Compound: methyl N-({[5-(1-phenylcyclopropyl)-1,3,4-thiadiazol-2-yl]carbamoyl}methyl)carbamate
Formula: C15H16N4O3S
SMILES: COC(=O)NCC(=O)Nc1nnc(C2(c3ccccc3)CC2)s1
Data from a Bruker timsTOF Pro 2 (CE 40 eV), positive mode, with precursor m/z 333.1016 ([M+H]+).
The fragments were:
75.002 6,
88.040 11 "C3H6NO2+",
115.055 10 "C9H7+",
117.071 27 "C9H9+",
130.066 5,
132.082 5,
142.066 9,
143.073 27,
144.081 9,
147.027 8,
148.024 5,
149.043 8,
176.054 27,
189.037 29,
201.049 3 "C11H9N2S+",
215.015 4,
218.076 100 "C11H12N3S+",
230.075 3 "C12H12N3S+",
244.055 36 "C12H10N3OS+",
276.081 4
